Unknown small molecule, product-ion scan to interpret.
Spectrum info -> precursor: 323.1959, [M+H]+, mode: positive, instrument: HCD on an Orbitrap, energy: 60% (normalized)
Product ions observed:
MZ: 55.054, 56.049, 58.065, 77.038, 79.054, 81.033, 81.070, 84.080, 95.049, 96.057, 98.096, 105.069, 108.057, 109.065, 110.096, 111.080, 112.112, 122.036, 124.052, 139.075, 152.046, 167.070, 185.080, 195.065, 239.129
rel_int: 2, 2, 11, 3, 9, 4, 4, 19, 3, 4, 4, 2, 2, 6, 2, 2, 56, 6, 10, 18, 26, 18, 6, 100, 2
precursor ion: C17H27N2O4+
fragments: 195.065 C10H11O4+, 152.046 C8H8O3+, 112.112 C7H14N+
formula: C17H26N2O4
smiles: CCN1CCCC1CNC(=O)c1cc(OC)c(OC)c(OC)c1
